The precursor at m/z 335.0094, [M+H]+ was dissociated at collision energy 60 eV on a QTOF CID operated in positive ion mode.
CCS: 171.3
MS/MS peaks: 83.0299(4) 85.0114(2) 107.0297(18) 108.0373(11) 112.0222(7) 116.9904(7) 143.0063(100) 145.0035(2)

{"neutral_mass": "334.0013", "precursor_ion": "C12H13ClFN2O2S2+", "fragments": "143.0063 C7H5ClF+, 108.0373 C7H5F+, 107.0297 C7H4F+", "formula": "C12H12ClFN2O2S2", "rdbe": "7", "groups": "sulfonamide, benzene ring, thiazole, aryl fluoride, aryl chloride", "name": "1-(5-chloro-2-fluorophenyl)-N-[(5-methyl-1,3-thiazol-2-yl)methyl]methanesulfonamide", "smiles": "Cc1cnc(CNS(=O)(=O)Cc2cc(Cl)ccc2F)s1"}
